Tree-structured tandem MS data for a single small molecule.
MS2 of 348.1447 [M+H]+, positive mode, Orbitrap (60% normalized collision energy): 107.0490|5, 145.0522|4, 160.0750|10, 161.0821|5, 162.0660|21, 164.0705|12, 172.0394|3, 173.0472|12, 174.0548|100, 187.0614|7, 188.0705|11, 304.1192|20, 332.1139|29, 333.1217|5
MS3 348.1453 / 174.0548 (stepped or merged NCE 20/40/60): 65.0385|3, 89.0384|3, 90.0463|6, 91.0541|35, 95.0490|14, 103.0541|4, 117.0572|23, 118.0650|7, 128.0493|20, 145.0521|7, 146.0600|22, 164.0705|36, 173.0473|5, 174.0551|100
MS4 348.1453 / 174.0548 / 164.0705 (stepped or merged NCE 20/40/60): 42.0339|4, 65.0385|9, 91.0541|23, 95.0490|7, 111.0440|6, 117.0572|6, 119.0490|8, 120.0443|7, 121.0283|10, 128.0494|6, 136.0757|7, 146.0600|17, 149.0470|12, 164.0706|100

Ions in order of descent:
C19H18N5O2+, minus C9H10N4 gives C10H8NO2+
formula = C19H17N5O2
smiles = CC1(C)C(=O)Nc2ccc(C(=O)Nc3ccc(-n4cnnc4)cc3)cc21
